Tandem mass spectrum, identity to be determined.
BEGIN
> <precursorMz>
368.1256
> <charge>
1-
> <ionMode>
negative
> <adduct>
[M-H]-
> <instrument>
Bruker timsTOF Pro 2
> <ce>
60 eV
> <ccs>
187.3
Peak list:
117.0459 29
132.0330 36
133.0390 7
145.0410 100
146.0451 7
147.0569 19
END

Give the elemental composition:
C19H19N3O5
2D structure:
COc1ccc(C(CC(=O)O)NC(=O)Cn2c(=O)[nH]c3ccccc32)cc1
